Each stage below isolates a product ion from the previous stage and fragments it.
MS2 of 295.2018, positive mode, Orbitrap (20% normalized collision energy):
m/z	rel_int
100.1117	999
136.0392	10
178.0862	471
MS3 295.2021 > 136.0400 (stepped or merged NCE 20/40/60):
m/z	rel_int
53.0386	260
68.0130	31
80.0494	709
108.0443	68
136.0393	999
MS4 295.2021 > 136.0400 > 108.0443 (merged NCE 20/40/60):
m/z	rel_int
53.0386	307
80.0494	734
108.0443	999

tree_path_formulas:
C16H27N2O3+ -(C9H21NO)-> C7H6NO2+ -(CO)-> C6H6NO+
Anyone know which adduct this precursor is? [M+H]+. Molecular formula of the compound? C16H26N2O3. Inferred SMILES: N(CC)(CC)CCOC(=O)c1ccc(N)cc1OCCC. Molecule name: Propoxycaine.
